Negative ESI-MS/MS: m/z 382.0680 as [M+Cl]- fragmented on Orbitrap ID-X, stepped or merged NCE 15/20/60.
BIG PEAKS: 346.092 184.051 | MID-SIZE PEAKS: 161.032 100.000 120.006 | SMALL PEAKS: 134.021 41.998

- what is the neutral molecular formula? C16H12F3N5O
- Top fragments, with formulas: 184.051 C10H6N3O-; 161.032 C6H4F3N2-
- Loss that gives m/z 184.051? C6H6ClF3N2
- Structure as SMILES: Cc1nc(C(=O)Nc2cccc(-c3ccn[nH]3)c2)cc(C(F)(F)F)n1
